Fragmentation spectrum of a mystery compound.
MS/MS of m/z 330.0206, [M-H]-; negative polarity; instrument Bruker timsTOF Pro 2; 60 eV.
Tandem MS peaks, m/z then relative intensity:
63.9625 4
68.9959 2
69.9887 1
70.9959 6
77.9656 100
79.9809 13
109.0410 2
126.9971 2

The [M-H]- assignment implies a neutral mass of 330.0206 + 1.0073 = 331.0279 Da.
formula_candidates=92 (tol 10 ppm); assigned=C9H12F3N3O3S2; error=+2.0 ppm; rdbe=4
Peak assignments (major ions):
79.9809 H2NO2S-, loss of C9H9F3N2OS
77.9656 NO2S-, loss of C9H11F3N2OS
63.9625 O2S-, loss of C9H11F3N3OS
Formula C9H12F3N3O3S2 - structure C1CN(c2nc(C)c(S(N)(=O)=O)s2)CC1(O)C(F)(F)F.
